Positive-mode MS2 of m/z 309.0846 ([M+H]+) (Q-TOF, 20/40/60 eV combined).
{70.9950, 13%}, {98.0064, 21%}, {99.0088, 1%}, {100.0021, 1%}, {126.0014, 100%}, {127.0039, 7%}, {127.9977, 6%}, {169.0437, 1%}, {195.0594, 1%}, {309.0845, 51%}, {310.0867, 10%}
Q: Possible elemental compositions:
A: C20H14ClF (+1.7 ppm), C17H15ClF2O (-2.0 ppm), C13H16N4OS2 (+2.5 ppm), C11H20Cl2F2O3 (+5.1 ppm); 69 CHNOPSFCl formulas within 10 ppm
Q: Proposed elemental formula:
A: C13H16N4OS2
Q: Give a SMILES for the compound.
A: Cc1csc(N2CCN(C(=O)c3scnc3C)CC2)n1
